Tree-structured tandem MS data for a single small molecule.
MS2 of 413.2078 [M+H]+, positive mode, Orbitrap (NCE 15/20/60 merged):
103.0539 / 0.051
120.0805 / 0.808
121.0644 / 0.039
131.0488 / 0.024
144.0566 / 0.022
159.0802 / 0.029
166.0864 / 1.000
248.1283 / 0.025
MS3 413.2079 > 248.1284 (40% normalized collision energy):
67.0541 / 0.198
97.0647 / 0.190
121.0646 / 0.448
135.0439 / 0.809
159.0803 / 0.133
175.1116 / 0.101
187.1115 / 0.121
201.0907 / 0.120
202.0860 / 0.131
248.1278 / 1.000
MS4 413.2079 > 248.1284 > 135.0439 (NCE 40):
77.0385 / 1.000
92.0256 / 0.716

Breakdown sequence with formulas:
C23H29N2O5+ -(C9H11NO2)-> C14H18NO3+
{"formula": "C23H28N2O5", "smiles": "C1COCCC1(CNC(=O)NC(Cc1ccccc1)C(=O)O)c1ccc(OC)cc1"}
